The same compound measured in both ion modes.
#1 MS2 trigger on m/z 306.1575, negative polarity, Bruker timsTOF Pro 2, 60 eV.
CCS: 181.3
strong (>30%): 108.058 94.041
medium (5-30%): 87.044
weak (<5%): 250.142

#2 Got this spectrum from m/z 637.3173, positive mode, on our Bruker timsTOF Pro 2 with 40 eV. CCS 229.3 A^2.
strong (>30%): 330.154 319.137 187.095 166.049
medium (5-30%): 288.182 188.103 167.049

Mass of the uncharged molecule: 307.1648 from 306.1575 as [M-H]-; 307.1640 from 637.3173 as [2M+Na]+.
Neutral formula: C14H21N5O3
Interpreted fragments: from the [M-H]- precursor, 108.058 C5H6N3-, 94.041 C4H4N3-, 87.044 C4H7O2-
Structural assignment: CCC(CNC(=O)N1CCN(c2ncccn2)CC1)C(=O)O
